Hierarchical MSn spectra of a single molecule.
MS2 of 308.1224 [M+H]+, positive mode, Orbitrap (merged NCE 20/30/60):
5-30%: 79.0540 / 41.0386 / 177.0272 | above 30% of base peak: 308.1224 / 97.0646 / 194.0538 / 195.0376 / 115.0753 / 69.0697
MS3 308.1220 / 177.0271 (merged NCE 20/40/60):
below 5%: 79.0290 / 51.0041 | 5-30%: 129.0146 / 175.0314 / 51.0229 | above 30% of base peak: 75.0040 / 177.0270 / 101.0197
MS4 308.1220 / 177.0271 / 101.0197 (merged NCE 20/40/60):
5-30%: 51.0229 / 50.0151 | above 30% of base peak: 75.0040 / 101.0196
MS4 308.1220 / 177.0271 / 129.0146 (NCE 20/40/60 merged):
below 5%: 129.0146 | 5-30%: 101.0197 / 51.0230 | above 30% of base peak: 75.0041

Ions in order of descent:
C12H17F3N3O3+, minus C6H13NO2 gives C6H4F3N2O+, minus FHN2 gives C6H3F2O+
- Which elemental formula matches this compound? C12H16F3N3O3
- Any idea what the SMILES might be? Cc1c(C(=O)NC2(CCO)CCOC2)n[nH]c1C(F)(F)F
